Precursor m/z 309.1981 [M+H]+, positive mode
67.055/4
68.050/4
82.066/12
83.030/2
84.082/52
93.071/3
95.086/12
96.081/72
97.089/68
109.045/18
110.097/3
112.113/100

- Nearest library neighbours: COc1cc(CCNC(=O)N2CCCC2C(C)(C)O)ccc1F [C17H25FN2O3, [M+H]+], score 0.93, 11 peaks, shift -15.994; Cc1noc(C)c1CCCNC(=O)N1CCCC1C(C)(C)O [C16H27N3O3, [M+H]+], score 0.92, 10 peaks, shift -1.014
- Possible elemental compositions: C18H29O2P (+1.0 ppm), C17H25FN2O2 (+2.7 ppm), C9H24N8O4 (-4.0 ppm); 16 CHNOPSFCl formulas within 10 ppm
- What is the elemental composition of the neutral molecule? C17H25FN2O2
- Annotate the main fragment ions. 112.113 C7H14N+; 109.045 C7H6F+; 97.089 C6H11N+; 96.081 C6H10N+; 95.086 C7H11+; 84.082 C5H10N+; 82.066 C5H8N+; 68.050 C4H6N+
- Which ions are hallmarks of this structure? 109.045 = fluorobenzyl
- Inferred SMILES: CC(C)(O)C1CCCN1C(=O)NCCCc1cccc(F)c1
- Instrument: Bruker timsTOF Pro 2
- Which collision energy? 60 eV
- CCS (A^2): 168.5
